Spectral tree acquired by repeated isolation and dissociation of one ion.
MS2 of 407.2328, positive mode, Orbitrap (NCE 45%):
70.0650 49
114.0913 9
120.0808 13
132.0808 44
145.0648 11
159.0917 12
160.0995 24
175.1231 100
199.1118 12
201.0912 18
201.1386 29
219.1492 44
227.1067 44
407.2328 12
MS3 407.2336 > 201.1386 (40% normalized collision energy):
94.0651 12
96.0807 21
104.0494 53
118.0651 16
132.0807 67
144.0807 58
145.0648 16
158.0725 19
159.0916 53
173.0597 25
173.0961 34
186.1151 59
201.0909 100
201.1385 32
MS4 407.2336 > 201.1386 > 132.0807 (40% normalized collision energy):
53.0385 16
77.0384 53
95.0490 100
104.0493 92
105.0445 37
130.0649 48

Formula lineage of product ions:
C25H31N2O3+ -(C12H14O3)-> C13H17N2+ -(C4H7N)-> C9H10N+
adduct: [M+H]+
formula: C25H30N2O3
smiles: OC(COc1ccc2oc3c(c2c1)CCCC3)CN1CCN(c2ccccc2)CC1
